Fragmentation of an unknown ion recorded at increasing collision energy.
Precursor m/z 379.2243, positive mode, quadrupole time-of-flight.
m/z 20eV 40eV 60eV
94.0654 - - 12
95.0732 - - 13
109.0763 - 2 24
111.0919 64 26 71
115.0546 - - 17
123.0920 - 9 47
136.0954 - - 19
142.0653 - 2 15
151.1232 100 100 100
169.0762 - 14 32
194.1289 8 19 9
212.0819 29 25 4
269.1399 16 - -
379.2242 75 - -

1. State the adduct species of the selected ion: [M+H]+
2. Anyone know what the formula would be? C21H26N6O
3. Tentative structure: CCC(NC(=O)N1Cc2cnn(-c3ccccc3)c2C1)c1c(C)nn(C)c1C
